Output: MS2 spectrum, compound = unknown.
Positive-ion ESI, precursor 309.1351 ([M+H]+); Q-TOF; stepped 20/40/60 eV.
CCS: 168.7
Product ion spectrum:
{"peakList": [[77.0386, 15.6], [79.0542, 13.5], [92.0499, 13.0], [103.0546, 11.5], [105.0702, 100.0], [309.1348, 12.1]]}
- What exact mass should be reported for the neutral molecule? 308.1273
- Calculated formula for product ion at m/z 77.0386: C6H5+
- Which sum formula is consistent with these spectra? C17H16N4O2
- Inferred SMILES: O=C(OCCc1ccccc1)c1cn(Cc2cccnc2)nn1
- Exam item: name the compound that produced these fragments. 2-phenylethyl 1-[(pyridin-3-yl)methyl]-1H-1,2,3-triazole-4-carboxylate
